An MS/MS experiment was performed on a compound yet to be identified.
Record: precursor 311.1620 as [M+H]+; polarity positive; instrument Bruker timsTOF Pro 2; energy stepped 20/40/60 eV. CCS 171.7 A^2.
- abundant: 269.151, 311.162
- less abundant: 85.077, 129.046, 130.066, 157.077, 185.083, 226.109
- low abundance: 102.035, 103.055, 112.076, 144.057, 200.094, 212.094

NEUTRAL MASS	310.1542
PRECURSOR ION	C16H19N6O+
FORMULA	C16H18N6O
RDBE	11
SMILES	N1(C(C)=O)CCN(c2nn3c(C)nnc3c3ccccc23)CC1
